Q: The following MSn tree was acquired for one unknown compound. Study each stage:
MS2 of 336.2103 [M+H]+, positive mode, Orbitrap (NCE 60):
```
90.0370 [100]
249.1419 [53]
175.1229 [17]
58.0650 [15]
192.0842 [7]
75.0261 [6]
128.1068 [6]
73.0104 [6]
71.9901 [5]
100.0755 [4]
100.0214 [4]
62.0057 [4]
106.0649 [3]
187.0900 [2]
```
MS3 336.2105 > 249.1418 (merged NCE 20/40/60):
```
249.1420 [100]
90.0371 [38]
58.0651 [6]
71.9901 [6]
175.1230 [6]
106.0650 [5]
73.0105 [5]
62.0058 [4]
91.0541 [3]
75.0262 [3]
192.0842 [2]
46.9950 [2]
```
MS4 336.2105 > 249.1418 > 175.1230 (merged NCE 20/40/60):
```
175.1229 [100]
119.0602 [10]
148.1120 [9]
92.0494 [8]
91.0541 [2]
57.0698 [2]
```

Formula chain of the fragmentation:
C18H30N3OS+ -(C4H9NO)-> C14H21N2S+
Question: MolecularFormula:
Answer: C18H29N3OS
Question: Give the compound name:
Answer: 1-(4-butylphenyl)-3-[3-(morpholin-4-yl)propyl]thiourea
Question: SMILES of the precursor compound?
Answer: N1(CCCNC(=S)Nc2ccc(CCCC)cc2)CCOCC1
